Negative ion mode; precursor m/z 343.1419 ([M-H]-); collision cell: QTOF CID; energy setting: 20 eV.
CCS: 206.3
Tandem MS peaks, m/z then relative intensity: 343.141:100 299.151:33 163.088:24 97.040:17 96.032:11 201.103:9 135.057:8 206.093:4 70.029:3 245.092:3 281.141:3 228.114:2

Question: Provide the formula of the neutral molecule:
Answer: C17H20N4O4
Question: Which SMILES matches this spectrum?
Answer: CCc1nc(C2(NC(=O)c3ccc(C(=O)O)c(C)n3)CCCC2)no1
Question: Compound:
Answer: 6-{[1-(5-ethyl-1,2,4-oxadiazol-3-yl)cyclopentyl]carbamoyl}-2-methylpyridine-3-carboxylic acid
